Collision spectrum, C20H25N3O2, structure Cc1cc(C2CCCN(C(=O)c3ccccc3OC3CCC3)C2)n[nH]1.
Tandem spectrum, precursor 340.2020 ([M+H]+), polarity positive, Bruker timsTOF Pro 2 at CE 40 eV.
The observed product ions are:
{91.0543 (18), 97.0761 (8), 119.0852 (4), 121.0286 (100), 131.0492 (5), 133.0285 (9), 137.1073 (4), 147.0806 (17), 149.1073 (4), 166.1342 (77), 175.0763 (10), 220.1808 (7)}
